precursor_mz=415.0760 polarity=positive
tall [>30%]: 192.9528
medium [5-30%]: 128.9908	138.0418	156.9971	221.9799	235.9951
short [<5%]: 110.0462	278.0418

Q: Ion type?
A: [M+H]+
Q: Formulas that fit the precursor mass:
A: C15H14Cl2F2N8 (+0.2 ppm), C15H16ClFN6O3S (+2.4 ppm), C18H15ClN6O2S (+5.2 ppm), C12H20ClFN6O3S2 (-5.7 ppm), C10H25Cl2N4O5PS (+6.5 ppm); 285 CHNOPSFCl formulas within 10 ppm
Q: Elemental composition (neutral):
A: C15H16ClFN6O3S
Q: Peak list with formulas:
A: 278.0418 C11H14ClFNO2S+, 235.9951 C8H8ClFNO2S+, 221.9799 C7H6ClFNO2S+, 192.9528 C6H3ClFO2S+, 128.9908 C6H3ClF+, 110.0462 C3H4N5+
Q: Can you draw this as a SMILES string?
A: Clc1cc(S(=O)(=O)NC(CC(C)C)c2nc(-c3nnc[nH]3)no2)ccc1F
Q: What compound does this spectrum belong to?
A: 3-chloro-4-fluoro-N-{3-methyl-1-[3-(4H-1,2,4-triazol-3-yl)-1,2,4-oxadiazol-5-yl]butyl}benzene-1-sulfonamide
Q: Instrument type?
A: Bruker timsTOF Pro 2
Q: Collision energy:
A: 40 eV
Q: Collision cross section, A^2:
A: 198.8
